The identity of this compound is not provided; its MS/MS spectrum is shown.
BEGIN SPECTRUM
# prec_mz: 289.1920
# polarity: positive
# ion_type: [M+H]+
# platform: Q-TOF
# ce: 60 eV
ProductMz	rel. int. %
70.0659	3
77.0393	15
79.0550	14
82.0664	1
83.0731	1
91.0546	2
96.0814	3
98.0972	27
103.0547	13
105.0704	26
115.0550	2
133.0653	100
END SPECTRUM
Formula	C17H24N2O2
Smiles	C1Cc2cc(CC(=O)N(C)C3CCN(C)CC3)ccc2O1
